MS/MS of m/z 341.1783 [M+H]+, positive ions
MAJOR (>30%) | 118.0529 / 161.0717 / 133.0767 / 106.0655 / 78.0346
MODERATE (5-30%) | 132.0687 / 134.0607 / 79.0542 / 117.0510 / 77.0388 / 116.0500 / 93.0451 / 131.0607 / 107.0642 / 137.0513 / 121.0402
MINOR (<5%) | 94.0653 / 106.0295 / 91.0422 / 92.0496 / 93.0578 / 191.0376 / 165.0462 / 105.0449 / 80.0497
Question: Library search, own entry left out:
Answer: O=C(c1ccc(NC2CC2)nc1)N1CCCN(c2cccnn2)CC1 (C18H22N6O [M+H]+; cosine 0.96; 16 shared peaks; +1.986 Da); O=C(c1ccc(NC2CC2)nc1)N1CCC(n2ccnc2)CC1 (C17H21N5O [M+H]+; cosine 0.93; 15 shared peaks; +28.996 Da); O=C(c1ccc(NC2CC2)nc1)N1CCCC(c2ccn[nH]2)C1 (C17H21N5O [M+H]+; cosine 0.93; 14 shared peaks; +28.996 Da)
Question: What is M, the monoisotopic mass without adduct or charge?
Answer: 340.1699
Question: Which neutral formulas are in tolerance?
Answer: C18H28O4S (+0.6 ppm), C19H21FN4O (+3.2 ppm), C15H27ClF2N2O2 (-5.6 ppm), C16H27F3O2S (+7.8 ppm), C14H30ClN2O3P (+8.1 ppm); 41 CHNOPSFCl formulas within 10 ppm
Question: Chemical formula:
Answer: C19H21FN4O
Question: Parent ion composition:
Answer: C19H22FN4O+
Question: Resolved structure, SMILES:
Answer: O=C(Nc1c(F)cccc1N1CCCC1)c1ccc(NC2CC2)nc1
Question: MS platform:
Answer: Bruker timsTOF Pro 2
Question: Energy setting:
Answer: 60 eV
Question: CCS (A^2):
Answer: 183.6
